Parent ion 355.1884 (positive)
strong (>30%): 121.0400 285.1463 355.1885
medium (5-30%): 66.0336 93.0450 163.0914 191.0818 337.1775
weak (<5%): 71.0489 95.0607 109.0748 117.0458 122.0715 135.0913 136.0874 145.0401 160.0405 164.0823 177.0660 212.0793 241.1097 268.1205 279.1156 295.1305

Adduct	[M+H]+
Formula	C18H22N6O2
Fragments	337.1775 C18H21N6O+; 285.1463 C14H17N6O+; 191.0818 C10H11N2O2+; 121.0400 C6H5N2O+; 93.0450 C5H5N2+
Smiles	CC(C)C(=O)Nc1cc(C(=O)N2CCN(c3cnccn3)CC2)ccn1
Name	2-methyl-N-{4-[4-(pyrazin-2-yl)piperazine-1-carbonyl]pyridin-2-yl}propanamide
Instrument	Bruker timsTOF Pro 2
Collision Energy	stepped 20/40/60 eV
Ccs	180.2
